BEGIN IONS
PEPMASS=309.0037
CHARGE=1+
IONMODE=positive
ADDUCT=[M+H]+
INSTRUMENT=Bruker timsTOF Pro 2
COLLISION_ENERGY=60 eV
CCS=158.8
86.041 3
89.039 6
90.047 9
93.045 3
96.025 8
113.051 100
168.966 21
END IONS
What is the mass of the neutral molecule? 307.9961. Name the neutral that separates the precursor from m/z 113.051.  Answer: C8H5BrO. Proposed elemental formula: C13H10BrFN2O. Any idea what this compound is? 2-(2-bromophenyl)-N-(3-fluoropyridin-4-yl)acetamide. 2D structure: O=C(Cc1ccccc1Br)Nc1ccncc1F.
